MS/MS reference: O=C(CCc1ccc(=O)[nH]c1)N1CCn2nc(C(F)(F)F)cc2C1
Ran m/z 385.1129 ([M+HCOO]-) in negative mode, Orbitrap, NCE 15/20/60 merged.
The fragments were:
339.1071 1.00 (C15H14F3N4O2-)
190.0592 0.28 (C7H7F3N3-)
135.0170 0.22 (C4H2F3N2-)
84.0450 0.08 (C4H6NO-)
44.9977 0.08
232.0698 0.04 (C9H9F3N3O-)
41.0028 0.04 (C2HO-)
148.0398 0.04 (C8H6NO2-)
161.0327 0.03 (C6H4F3N2-)
204.0384 0.03
160.0122 0.03 (C5HF3N3-)
188.0435 0.02 (C7H5F3N3-)
66.0344 0.02 (C4H4N-)
